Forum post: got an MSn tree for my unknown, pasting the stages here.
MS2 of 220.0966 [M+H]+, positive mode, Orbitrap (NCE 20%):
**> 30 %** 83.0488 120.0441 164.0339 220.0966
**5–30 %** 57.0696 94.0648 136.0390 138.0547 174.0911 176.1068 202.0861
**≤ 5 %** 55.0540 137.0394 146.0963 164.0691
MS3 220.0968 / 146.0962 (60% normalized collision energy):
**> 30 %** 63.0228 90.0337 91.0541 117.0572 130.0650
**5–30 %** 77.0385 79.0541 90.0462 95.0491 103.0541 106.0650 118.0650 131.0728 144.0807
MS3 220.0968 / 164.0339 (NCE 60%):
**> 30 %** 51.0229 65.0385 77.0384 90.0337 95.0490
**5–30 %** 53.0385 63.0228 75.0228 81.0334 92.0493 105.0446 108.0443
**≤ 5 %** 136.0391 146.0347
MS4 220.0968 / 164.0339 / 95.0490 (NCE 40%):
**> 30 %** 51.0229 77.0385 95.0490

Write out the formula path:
C12H14NO3+, minus C2H2O3 gives C10H12N+
C12H14NO3+, minus C4H8 gives C8H6NO3+
{"formula": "C12H13NO3", "smiles": "CC1CC1C(=O)Nc1ccc(C(=O)O)cc1"}
